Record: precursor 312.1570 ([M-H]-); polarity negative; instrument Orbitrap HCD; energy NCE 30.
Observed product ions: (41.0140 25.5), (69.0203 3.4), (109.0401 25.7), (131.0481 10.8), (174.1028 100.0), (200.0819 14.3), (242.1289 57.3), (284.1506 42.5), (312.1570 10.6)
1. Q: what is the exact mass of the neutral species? 313.1651
2. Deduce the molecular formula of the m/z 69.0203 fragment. CHN4-
3. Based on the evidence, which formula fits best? C15H19N7O
4. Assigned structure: N(C(=O)CCCn1cnnn1)c1ccc2nc(C(C)C)[nH]c2c1
